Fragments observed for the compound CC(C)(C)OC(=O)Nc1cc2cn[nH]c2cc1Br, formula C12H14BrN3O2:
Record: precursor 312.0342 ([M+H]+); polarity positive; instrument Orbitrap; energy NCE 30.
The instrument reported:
255.9713 100 C8H7BrN3O2+
211.9814 20 C7H7BrN3+
177.0529 11 C8H7N3O2+
133.0630 7 C7H7N3+
176.0451 3 C8H6N3O2+
237.9608 3 C8H5BrN3O+
